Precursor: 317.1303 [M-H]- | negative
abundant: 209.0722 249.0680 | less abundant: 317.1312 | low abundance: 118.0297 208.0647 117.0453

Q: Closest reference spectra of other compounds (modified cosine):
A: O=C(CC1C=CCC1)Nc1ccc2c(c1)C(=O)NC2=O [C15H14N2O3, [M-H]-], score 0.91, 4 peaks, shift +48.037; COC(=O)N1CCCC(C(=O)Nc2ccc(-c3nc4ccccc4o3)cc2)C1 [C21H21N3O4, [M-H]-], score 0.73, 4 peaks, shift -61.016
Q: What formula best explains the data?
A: C20H18N2O2
Q: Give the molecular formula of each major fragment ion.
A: 249.0680 C15H9N2O2-, 209.0722 C13H9N2O-, 118.0297 C7H4NO-
Q: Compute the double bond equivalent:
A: 13
Q: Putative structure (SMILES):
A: O=C(CC1C=CCC1)Nc1ccc(-c2nc3ccccc3o2)cc1
Q: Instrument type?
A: Bruker timsTOF Pro 2
Q: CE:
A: 40 eV
Q: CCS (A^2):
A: 185.4
